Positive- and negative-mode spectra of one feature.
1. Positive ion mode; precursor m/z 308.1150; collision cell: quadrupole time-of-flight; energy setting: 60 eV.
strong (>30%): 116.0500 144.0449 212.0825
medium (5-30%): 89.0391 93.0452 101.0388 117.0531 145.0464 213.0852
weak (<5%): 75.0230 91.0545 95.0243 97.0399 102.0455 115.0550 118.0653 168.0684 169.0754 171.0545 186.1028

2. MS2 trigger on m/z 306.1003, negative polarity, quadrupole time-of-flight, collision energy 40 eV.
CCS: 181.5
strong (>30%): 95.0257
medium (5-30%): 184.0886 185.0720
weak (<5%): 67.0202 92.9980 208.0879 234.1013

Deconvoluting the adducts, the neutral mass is 307.1077 from 308.1150 as [M+H]+, 307.1076 from 306.1003 as [M-H]-.
Which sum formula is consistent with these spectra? C16H13N5O2. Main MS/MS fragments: from the [M-H]- precursor, 184.0886 C11H10N3-; 95.0257 C4H3N2O-. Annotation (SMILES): C(=O)(Nc1cccc(-c2ccnc(C)n2)c1)c1ccc(=O)[nH]n1.
